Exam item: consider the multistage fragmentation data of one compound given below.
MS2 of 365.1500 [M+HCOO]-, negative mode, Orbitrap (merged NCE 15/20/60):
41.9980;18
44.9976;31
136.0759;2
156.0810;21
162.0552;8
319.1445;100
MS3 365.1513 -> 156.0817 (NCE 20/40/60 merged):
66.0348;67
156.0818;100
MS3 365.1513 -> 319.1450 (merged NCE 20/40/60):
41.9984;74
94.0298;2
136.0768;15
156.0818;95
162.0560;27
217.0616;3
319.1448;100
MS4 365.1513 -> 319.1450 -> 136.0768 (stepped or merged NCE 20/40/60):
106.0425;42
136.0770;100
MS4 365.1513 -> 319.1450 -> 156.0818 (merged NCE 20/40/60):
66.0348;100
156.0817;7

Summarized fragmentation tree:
C21H21N2O4- -(C10H11NO4)-> C11H10N-
C21H21N2O4- -(CH2O2)-> C20H19N2O2- -(C12H9NO)-> C8H10NO-
C21H21N2O4- -(CH2O2)-> C20H19N2O2- -(C9H9NO2)-> C11H10N-
Question: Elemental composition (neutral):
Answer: C20H20N2O2
Question: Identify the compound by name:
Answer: N-[2-(4-hydroxyphenyl)ethyl]-2-phenyl-2-(1H-pyrrol-1-yl)acetamide
Question: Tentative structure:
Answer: O=C(NCCc1ccc(O)cc1)C(c1ccccc1)n1cccc1
